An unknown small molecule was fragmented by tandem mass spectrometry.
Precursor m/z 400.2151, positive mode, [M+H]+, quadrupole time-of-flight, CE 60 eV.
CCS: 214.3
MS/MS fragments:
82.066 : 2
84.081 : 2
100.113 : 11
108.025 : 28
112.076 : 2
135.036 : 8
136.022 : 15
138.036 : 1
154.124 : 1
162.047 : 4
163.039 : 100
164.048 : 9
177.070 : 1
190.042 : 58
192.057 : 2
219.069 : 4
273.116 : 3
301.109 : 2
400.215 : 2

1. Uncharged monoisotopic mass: 399.2071
2. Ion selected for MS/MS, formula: C21H27FN5O2+
3. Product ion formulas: 219.069 C10H8FN4O+; 190.042 C9H5FN3O+; 162.047 C8H5FN3+; 136.022 C7H3FNO+; 108.025 C6H3FN+; 100.113 C6H14N+
4. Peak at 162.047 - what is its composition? C8H5FN3+
5. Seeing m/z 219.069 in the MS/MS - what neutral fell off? C11H19NO
6. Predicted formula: C21H26FN5O2
7. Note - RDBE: 11
8. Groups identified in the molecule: amide, benzene ring, piperidine, aryl fluoride
9. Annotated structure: CC1CCCN(C(=O)C2CCN(C(=O)c3ccc(-n4cncn4)c(F)c3)CC2)C1
